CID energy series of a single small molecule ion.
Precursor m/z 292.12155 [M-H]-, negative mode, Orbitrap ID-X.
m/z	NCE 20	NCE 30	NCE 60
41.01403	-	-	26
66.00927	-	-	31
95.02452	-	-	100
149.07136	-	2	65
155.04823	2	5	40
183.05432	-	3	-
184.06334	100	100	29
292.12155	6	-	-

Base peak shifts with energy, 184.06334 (C9H6N5-) first, then 95.02452 (C4H3N2O-) at the top of the ramp.
FRAGMENTS	184.06334 C9H6N5-, 149.07136 C8H9N2O-, 95.02452 C4H3N2O-, 66.00927 C2N3-, 41.01403 CHN2-
FORMULA	C16H15N5O
SMILES	c1(-c2n[nH]nc2-c2ccccc2)noc(C2CC3(CC3)C2)n1
